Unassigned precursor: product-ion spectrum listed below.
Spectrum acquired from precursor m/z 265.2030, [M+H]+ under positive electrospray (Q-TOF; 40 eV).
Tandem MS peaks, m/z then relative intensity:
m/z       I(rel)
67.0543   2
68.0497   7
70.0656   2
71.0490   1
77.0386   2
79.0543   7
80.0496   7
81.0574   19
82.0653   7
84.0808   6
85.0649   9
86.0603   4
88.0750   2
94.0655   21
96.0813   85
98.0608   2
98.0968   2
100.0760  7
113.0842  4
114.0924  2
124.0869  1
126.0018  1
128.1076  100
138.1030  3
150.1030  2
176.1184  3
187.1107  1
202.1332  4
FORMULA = C14H24N4O
SMILES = COC1CC(CN(C)c2nc(C)cc(C)n2)N(C)C1
